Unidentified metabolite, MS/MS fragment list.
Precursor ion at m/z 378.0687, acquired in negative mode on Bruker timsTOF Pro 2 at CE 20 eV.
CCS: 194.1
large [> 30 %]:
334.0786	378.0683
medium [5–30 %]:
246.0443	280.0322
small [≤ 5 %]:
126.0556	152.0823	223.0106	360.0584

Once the [M-H]- adduct is accounted for, M = 378.0687 + 1.0073 = 379.0760 Da.
Got 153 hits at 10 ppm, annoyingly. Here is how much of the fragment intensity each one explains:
C10H17F4N5O2S2 0.0 ppm, 100%
C14H12F2N7O2P +0.4 ppm, 100%
C17H18ClN3O3S +0.6 ppm, 100%
No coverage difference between C17H18ClN3O3S and C10H17F4N5O2S2 was observed; formula = C17H18ClN3O3S (+0.6 ppm, RDBE 10).
Peak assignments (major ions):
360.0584 C17H15ClN3O2S-, loss of water (H2O)
334.0786 C16H17ClN3OS-, loss of carbon dioxide (CO2)
280.0322 C12H11ClN3OS-, loss of C5H6O2
223.0106 C10H8ClN2S-, loss of C7H9NO3
Substructures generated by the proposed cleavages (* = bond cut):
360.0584 *C(=O)C1CCN(CC(=O)Nc2nc(-c3ccc(Cl)cc3)c(C)s2)C1
334.0786 *C1CCN(CC(=O)Nc2nc(-c3ccc(Cl)cc3)c(C)s2)C1
280.0322 *N(*)CC(=O)Nc1nc(-c2ccc(Cl)cc2)c(C)s1
223.0106 *Nc1nc(-c2ccc(Cl)cc2)c(C)s1
Structure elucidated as c1cc(Cl)ccc1-c1nc(NC(=O)CN2CCC(C(=O)O)C2)sc1C; its formula is C17H18ClN3O3S.
